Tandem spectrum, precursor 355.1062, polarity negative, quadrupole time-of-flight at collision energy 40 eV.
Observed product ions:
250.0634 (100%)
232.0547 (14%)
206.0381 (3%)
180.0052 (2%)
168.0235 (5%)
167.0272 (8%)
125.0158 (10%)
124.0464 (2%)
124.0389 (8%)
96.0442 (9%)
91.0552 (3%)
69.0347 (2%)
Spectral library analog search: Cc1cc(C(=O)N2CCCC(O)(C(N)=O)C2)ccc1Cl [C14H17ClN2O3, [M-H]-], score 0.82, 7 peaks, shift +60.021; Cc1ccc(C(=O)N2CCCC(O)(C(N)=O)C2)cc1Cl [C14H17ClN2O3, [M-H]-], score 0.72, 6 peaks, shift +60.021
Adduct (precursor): [M+HCOO]-
Monoisotopic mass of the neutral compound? 310.1084
Candidate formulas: C15H19ClN2O3 (-1.4 ppm), C9H20ClN6O2P (+2.0 ppm), C16H14N4O3 (+4.5 ppm); 44 CHNOPSFCl formulas within 10 ppm
Formula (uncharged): C15H19ClN2O3
What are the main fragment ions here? 250.0634 C13H13ClNO2-, 232.0547 C13H11ClNO-, 206.0381 C11H9ClNO-, 168.0235 C8H7ClNO-, 167.0272 C9H8ClO-, 125.0158 C7H6Cl-, 124.0389 C6H6NO2-, 96.0442 C5H6NO-
Structure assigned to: 2-[1-(5-chloro-2-methylbenzoyl)-3-hydroxypiperidin-3-yl]acetamide
Annotated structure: Cc1ccc(Cl)cc1C(=O)N1CCCC(O)(CC(N)=O)C1
